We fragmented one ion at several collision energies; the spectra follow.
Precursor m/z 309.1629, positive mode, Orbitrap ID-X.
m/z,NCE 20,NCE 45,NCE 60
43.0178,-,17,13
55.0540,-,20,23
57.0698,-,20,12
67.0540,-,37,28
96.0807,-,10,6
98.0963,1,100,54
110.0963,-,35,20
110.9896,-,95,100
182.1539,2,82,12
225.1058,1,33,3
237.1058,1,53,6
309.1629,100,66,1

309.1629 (C16H25N2O2S+) is most intense at low collision energy but is overtaken by 110.9896 (C5H3OS+) at high collision energy.
1. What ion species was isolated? [M+H]+
2. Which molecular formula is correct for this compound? C16H24N2O2S
3. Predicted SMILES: O=C(NCC1CCN(C2CCOCC2)CC1)c1cccs1
